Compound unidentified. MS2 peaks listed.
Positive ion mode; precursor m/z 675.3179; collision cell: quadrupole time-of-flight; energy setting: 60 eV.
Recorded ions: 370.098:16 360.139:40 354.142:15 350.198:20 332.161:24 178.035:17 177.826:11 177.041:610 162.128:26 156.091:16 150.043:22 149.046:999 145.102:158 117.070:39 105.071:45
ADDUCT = [2M+H]+
NEUTRAL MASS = 337.1539
FORMULA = C18H19N5O2
GROUPS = amide; benzene ring; pyrazole
SMILES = CC1(C)CN(C(=O)Cn2ncn3nccc3c2=O)C1c1ccccc1
NAME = 5-[2-(3,3-dimethyl-2-phenylazetidin-1-yl)-2-oxoethyl]-4H,5H-pyrazolo[1,5-d][1,2,4]triazin-4-one
